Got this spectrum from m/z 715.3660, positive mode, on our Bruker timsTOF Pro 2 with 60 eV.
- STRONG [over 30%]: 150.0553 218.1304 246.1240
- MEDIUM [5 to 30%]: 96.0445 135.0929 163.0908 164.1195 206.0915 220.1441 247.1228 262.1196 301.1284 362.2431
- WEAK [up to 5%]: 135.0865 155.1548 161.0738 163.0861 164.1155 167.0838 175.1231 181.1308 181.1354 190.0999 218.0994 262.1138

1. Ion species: [2M+H]+
2. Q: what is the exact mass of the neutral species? 357.1801
3. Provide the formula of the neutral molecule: C18H23N5O3
4. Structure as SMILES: Cc1ocnc1CNC(=O)C1CC(=O)N(C2CC2)C1c1cnn(C)c1C
